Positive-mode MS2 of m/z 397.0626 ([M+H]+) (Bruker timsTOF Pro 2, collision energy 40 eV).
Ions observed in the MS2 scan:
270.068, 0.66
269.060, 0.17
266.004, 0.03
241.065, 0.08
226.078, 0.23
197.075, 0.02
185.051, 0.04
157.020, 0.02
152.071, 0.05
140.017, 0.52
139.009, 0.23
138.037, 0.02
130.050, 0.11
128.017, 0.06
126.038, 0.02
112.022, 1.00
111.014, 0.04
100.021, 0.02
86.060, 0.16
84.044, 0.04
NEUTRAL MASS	396.0547
PRECURSOR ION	C17H18ClN2O5S+
FRAGMENTS	269.060 C11H13N2O4S+, 140.017 C6H6NOS+, 130.050 C5H8NO3+, 128.017 C5H6NOS+, 112.022 C5H6NS+, 111.014 C5H5NS+, 86.060 C4H8NO+, 84.044 C4H6NO+
FORMULA	C17H17ClN2O5S
RDBE	10
GROUPS	carboxylic acid, amide, benzene ring, morpholine, thiazole, aryl chloride
SMILES	Cc1nc(COc2ccc(Cl)cc2)sc1C(=O)N1CCOCC1C(=O)O
